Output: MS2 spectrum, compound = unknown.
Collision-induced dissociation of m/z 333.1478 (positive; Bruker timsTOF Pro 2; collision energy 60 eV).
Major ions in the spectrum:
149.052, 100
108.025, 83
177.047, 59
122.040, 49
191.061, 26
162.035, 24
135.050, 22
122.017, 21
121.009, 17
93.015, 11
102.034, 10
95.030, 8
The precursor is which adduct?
[M+H]+
Elemental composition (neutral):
C15H17FN6O2
SMILES:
Cc1nnnn1-c1ccc(C(=O)N2CC(=O)NCC2(C)C)c(F)c1
